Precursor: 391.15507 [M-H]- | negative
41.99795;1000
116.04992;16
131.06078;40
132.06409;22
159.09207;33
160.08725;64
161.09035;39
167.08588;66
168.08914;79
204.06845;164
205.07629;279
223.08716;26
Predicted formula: C25H20N4O. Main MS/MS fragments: 205.07629 C14H9N2-; 204.06845 C14H8N2-; 159.09207 C10H11N2-; 41.99795 CNO-. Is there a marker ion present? 41.99795 = cyanate. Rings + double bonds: 18. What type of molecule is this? Organoheterocyclic compounds > Quinolines and derivatives > Quinoline carboxamides. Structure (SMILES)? O=C(NCCc1c[nH]c2ccccc12)c1cc(-c2cccnc2)nc2ccccc12. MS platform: Orbitrap ID-X. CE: 60% (normalized).
